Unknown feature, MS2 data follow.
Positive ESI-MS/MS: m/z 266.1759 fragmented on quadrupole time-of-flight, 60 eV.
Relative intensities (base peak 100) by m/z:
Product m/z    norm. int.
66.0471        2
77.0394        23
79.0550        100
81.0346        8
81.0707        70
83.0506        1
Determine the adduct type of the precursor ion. [M+H]+. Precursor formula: C15H24NO3+. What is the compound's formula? C15H23NO3. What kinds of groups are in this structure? amide, furan. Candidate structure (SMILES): CC(C)OC1CC(NC(=O)Cc2ccoc2)C1(C)C. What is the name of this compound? N-[2,2-dimethyl-3-(propan-2-yloxy)cyclobutyl]-2-(furan-3-yl)acetamide.
